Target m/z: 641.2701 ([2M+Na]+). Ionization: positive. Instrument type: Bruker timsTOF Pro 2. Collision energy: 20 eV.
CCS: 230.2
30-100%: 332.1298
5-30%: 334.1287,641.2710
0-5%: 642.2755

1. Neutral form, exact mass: 309.1399
2. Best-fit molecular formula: C16H23NO3S
3. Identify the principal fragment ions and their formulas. 332.1298 C16H23NNaO3S+
